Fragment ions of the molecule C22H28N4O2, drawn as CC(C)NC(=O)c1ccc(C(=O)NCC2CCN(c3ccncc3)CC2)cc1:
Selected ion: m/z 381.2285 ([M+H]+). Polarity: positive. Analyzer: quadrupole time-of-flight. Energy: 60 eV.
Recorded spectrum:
79.0419 36
103.0182 34
105.0339 51
107.0607 56
108.0685 56
134.0969 36
148.0398 66
161.1077 27
175.1233 36
190.0867 100
294.1605 48
295.1668 34
Collision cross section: 188.2
